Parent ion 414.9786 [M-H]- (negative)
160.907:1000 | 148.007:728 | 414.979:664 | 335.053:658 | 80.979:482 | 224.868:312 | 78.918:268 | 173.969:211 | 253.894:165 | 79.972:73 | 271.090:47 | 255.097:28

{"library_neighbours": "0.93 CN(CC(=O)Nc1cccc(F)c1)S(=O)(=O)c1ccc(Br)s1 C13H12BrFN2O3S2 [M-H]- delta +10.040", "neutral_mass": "415.9864", "formula": "C15H17BrN2O3S2", "fragments": "335.053 C15H15N2O3S2-, 224.868 C4H2BrO2S2-, 160.907 C4H2BrS-, 80.979 C4HS-, 78.918 Br-", "diagnostic_ions": "78.918 = bromide", "smiles": "CCc1ccccc1NC(=O)CN(C)S(=O)(=O)c1ccc(Br)s1", "instrument": "Bruker timsTOF Pro 2", "collision_energy": "stepped 20/40/60 eV", "ccs": "182.3"}
